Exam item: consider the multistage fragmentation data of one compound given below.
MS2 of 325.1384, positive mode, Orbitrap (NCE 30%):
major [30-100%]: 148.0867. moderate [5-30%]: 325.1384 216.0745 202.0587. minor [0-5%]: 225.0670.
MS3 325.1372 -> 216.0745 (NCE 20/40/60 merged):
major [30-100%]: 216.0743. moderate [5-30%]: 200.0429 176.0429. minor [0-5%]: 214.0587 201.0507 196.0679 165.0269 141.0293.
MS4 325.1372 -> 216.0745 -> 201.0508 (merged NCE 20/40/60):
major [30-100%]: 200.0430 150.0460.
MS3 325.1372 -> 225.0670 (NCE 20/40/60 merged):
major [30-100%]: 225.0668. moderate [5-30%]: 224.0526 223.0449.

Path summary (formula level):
C14H16F3N6+ -(C5H7N3)-> C9H9F3N3+ -(CH3)-> C8H6F3N3+
1. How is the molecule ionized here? [M+H]+
2. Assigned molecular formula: C14H15F3N6
3. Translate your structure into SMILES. N1(c2ccc(C)nn2)CC(N(C)c2nccc(C(F)(F)F)n2)C1
